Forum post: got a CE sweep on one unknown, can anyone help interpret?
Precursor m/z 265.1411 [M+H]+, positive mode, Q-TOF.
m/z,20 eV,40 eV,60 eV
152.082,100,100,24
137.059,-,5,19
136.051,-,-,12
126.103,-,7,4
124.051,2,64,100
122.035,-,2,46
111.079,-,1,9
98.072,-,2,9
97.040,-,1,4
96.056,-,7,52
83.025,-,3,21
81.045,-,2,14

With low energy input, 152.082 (C7H10N3O+) is the prominent product ion; with high energy input, 124.051 (C5H6N3O+) is.
What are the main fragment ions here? 152.082 C7H10N3O+, 136.051 C6H6N3O+, 124.051 C5H6N3O+, 122.035 C5H4N3O+, 96.056 C4H6N3+, 83.025 C3H3N2O+, 81.045 C4H5N2+
Give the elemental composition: C11H16N6O2
SMILES: CCc1cc(NC(=O)NCc2nc(C)no2)n(C)n1
